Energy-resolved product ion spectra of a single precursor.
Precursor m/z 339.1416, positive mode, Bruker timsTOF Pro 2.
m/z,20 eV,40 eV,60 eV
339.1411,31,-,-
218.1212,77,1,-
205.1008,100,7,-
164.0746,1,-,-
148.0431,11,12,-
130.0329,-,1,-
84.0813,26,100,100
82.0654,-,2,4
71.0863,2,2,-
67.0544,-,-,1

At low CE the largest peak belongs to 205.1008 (C8H17N2O2S+); by high CE, 84.0813 (C5H10N+) is largest.
Q: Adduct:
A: [M+H]+
Q: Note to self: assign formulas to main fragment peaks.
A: 218.1212 C10H20NO2S+, 205.1008 C8H17N2O2S+, 148.0431 C5H10NO2S+, 84.0813 C5H10N+
Q: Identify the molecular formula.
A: C13H26N2O4S2
Q: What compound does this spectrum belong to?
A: 2-[1-(2,2-dimethylpropanesulfonyl)piperidin-3-yl]-1lambda6,2-thiazolidine-1,1-dione
Q: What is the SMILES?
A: CC(C)(C)CS(=O)(=O)N1CCCC(N2CCCS2(=O)=O)C1
